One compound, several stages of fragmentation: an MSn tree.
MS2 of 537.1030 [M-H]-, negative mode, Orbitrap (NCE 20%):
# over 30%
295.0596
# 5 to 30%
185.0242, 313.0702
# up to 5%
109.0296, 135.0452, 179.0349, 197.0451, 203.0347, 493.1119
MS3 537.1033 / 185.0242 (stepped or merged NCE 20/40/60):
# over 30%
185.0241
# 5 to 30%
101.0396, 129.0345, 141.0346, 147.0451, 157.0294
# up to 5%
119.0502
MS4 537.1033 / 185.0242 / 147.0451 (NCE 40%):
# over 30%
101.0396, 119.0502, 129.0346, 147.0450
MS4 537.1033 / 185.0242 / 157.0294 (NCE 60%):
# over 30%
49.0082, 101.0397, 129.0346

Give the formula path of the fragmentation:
C27H21O12-, minus C16H16O9 gives C11H5O3-, minus CO gives C10H5O2-
- State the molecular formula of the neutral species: C27H22O12
- Which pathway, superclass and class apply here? Shikimates and Phenylpropanoids; Lignans
- Title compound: Lithospermic acid
- Molecular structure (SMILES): O=C(C=Cc1ccc(O)c2c1C(C(=O)O)C(c1ccc(O)c(O)c1)O2)OC(Cc1ccc(O)c(O)c1)C(=O)O
